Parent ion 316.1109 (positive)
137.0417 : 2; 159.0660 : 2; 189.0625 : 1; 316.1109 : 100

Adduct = [M+H]+
Formula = C16H17N3O2S
Smiles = C(C(=O)c1cccs1)n1c(NCCCO)nc2ccccc21
Name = 2-{2-[(3-hydroxypropyl)amino]-1H-benzimidazol-1-yl}-1-(2-thienyl)ethanone
Instrument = Orbitrap ID-X
Collision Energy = 20% (normalized)
